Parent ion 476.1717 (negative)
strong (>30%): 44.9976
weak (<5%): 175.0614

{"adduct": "[M+HCOO]-", "formula": "C19H25N7O3S", "smiles": "Cc1nn(C)c(C)c1S(=O)(=O)N1CCC(COc2ccc3nnc(C4CC4)n3n2)C1", "instrument": "Orbitrap ID-X", "collision_energy": "NCE 20%"}
